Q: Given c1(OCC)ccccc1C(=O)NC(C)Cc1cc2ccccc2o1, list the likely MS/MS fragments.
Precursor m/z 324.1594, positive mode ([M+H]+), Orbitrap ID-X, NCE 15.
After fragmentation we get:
high (above 30% of base peak): 149.0596, 166.0862, 192.1019, 324.1591. mid (5-30%): 159.0804. low (below 5%): 199.0753.
